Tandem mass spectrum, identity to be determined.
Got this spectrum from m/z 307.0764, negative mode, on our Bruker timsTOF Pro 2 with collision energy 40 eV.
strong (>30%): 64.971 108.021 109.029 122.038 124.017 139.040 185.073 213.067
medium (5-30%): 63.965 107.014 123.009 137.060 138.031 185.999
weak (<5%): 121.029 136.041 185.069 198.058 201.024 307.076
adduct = [M-H]-
formula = C14H16N2O4S
smiles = COc1ccc(S(=O)(=O)NCc2ccncc2)cc1OC
